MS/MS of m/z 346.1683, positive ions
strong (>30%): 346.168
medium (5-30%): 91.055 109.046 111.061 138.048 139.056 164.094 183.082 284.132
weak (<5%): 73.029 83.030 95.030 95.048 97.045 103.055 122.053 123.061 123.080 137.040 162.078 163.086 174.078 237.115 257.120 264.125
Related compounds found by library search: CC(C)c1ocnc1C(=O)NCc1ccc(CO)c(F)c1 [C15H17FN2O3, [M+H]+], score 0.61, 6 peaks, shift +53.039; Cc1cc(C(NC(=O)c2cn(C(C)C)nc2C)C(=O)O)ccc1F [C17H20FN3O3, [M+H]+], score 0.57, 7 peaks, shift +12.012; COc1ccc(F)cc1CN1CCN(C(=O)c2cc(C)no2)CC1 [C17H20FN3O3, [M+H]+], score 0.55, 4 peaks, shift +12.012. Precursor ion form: [M+H]+. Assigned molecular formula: C17H20FN5O2. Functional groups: alcohol, benzene ring, pyrimidine, aryl fluoride. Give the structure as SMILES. Cc1nc2ncnn2c(NCc2ccc(COCCO)c(F)c2)c1C. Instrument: Bruker timsTOF Pro 2. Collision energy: stepped 20/40/60 eV. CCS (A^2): 168.8.
